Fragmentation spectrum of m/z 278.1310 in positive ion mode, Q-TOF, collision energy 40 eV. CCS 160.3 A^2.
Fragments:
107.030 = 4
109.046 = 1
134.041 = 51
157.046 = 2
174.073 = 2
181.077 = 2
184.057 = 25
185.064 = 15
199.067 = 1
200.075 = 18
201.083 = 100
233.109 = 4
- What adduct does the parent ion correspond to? [M+H]+
- Identify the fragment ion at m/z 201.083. C12H10FN2+
- Which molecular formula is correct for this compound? C14H16FN3O2
- DBE: 8
- Groups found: amide; methoxy; tertiary amine; nitrile; benzene ring; pyrrolidine; aryl fluoride
- Proposed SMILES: O(C)C1CC(C(N)=O)N(Cc2cc(F)ccc2C#N)C1
